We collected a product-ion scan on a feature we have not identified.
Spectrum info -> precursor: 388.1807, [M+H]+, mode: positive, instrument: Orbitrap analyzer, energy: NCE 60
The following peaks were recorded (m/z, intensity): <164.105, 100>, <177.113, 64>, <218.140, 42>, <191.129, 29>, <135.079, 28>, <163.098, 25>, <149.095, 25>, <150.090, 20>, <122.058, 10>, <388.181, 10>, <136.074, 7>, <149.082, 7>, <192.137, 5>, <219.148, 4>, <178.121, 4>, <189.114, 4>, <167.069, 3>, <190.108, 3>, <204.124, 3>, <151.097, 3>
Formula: C19H25N5O2S
Groups: sulfonamide, benzene ring, piperazine
Smiles: Cc1ccc(S(=O)(=O)N2CCN(C3=CC4=NC(C)CN4C=N3)CC2)cc1C
Name: 1-(3,4-DIMETHYLBENZENESULFONYL)-4-{2-METHYL-2H,3H-IMIDAZO[1,2-C]PYRIMIDIN-7-YL}PIPERAZINE
